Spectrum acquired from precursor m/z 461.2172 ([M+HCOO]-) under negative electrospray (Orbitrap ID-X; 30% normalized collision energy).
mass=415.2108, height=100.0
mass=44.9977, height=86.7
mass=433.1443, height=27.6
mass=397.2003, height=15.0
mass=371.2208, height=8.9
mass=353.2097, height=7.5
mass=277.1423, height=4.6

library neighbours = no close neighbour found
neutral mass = 416.2199
formula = C24H32O6
precursor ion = C25H33O8-
fragments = 415.2108 C24H31O6-, 397.2003 C24H29O5-, 371.2208 C23H31O4-, 353.2097 C23H29O3-, 277.1423 C16H21O4-
neutral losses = CH2O2 (formic acid from the adduct) to 415.2108
class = Lipids and lipid-like molecules > Steroids and steroid derivatives > Steroid lactones
np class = Terpenoids / Steroids / Bufadienolides
smiles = CC12CCC(O)CC1CCC1C2C(O)C(=O)C2(C)C(c3ccc(=O)oc3)CCC12O
name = Arenobufagin
main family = Bufonidae
